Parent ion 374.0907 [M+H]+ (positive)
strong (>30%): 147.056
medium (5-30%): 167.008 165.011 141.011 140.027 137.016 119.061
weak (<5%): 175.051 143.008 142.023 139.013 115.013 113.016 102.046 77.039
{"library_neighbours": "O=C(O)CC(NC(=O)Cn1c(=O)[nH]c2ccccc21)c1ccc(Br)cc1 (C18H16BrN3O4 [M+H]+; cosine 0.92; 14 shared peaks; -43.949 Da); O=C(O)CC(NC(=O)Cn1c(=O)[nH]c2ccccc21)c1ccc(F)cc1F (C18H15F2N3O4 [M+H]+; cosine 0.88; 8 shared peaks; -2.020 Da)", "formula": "C18H16ClN3O4", "precursor_ion": "C18H17ClN3O4+", "fragments": "175.051 C9H7N2O2+, 165.011 C9H6ClO+, 147.056 C8H7N2O+, 140.027 C7H7ClN+, 137.016 C8H6Cl+, 119.061 C7H7N2+, 113.016 C6H6Cl+", "smiles": "O=C(O)CC(NC(=O)Cn1c(=O)[nH]c2ccccc21)c1cccc(Cl)c1", "instrument": "Bruker timsTOF Pro 2", "collision_energy": "40 eV", "ccs": "188.6"}
